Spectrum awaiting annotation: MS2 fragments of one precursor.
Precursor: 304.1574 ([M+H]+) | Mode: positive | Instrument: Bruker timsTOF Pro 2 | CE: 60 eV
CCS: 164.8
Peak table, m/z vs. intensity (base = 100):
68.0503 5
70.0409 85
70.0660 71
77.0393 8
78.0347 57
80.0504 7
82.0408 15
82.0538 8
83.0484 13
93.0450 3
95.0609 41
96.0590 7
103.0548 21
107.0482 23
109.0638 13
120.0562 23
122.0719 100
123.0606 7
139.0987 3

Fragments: 95.0609 C5H7N2+; 70.0660 C4H8N+; 70.0409 C2H4N3+
Formula: C15H18FN5O
Groups: urea, benzene ring, pyrrolidine, aryl fluoride
Smiles: c1(F)ccc(CCNC(=O)N2CCCC2c2nc[nH]n2)cc1
